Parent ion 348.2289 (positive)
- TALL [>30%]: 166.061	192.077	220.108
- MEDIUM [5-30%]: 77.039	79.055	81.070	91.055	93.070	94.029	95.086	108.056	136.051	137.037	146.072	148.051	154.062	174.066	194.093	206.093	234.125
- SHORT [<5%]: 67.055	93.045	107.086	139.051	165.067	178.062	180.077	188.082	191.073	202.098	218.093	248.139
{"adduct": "[M+H]+", "candidate_formulas": "C19H29N3O3 (+2.1 ppm), C9H27F2N9O3 (+3.3 ppm), C14H27F2N7O (-8.3 ppm), C24H29NO (-9.5 ppm); 20 CHNOPSFCl formulas within 10 ppm", "formula": "C19H29N3O3", "fragments": "220.108 C11H14N3O2+; 206.093 C10H12N3O2+; 192.077 C9H10N3O2+; 166.061 C7H8N3O2+; 148.051 C7H6N3O+", "smiles": "N1(c2ncc(C(=O)OCC)c(C)n2)CCCCC1C1CCCCC1O", "instrument": "Bruker timsTOF Pro 2", "collision_energy": "60 eV", "ccs": "188.3"}
